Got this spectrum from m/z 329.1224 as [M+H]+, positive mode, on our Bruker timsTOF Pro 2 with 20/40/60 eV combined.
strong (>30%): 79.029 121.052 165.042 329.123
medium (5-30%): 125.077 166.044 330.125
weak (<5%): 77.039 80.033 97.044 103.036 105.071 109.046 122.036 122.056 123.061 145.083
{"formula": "C14H15F3N4O2", "smiles": "O=c1onc(-c2ncccn2)n1CC1CCC(C(F)(F)F)CC1"}
